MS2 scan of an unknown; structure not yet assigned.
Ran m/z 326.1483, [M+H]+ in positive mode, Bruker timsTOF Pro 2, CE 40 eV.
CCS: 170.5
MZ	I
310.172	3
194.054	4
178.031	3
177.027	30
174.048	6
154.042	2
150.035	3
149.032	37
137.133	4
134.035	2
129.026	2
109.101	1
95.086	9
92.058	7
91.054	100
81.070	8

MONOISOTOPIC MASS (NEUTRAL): 325.1402. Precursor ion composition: C16H19F3N3O+. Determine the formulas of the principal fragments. 194.054 C6H7F3N3O+, 177.027 C6H4F3N2O+, 174.048 C6H6F2N3O+, 149.032 C5H4F3N2+, 91.054 C7H7+. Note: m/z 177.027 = C6H4F3N2O+. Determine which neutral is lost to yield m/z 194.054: C10H12. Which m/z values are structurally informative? 91.054 = benzyl/tropylium. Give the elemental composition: C16H18F3N3O. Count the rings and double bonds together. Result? 8. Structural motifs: amide; benzene ring; pyrazole; trifluoromethyl. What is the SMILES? CC(CCc1ccccc1)NC(=O)Cn1ccc(C(F)(F)F)n1.
